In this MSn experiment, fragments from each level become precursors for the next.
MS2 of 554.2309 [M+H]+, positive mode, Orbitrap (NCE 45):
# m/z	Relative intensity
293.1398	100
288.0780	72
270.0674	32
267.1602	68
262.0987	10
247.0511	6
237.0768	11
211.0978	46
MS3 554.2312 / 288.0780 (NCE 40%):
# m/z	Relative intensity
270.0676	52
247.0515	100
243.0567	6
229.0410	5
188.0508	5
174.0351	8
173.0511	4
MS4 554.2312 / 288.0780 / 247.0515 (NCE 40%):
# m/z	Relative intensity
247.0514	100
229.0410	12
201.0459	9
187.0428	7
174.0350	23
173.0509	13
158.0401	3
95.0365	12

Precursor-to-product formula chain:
C30H29FN7O3+, minus C16H18N4 gives C14H11FN3O3+, minus C2H3N gives C12H8FN2O3+
1. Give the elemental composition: C30H28FN7O3
2. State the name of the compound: Rebastinib
3. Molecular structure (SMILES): CNC(=O)c1cc(Oc2ccc(NC(=O)Nc3cc(C(C)(C)C)nn3-c3ccc4ncccc4c3)c(F)c2)ccn1
